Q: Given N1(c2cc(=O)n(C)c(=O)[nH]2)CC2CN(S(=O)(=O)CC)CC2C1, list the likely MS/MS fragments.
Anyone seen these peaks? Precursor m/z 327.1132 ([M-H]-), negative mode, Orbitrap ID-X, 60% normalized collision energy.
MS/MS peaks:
peak_mz  Relative intensity %  assignment
63.962  23  O2S-
93.001  24  C2H5O2S-
164.046  28  C7H6N3O2-
166.062  18  C7H8N3O2-
190.062  83  C9H8N3O2-
192.077  32  C9H10N3O2-
193.072  22
204.077  17  C10H10N3O2-
233.104  39  C11H13N4O2-
235.120  100  C11H15N4O2-
